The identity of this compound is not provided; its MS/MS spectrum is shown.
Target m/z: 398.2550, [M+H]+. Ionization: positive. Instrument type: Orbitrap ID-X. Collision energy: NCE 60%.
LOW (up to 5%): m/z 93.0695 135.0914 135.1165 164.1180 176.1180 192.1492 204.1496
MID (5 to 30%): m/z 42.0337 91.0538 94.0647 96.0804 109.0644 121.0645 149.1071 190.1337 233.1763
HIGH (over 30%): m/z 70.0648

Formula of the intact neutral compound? C22H31N5O2. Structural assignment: COc1ccccc1CNC(=O)CN1CCC(c2nc(C)n3c2CNCC3)CC1.
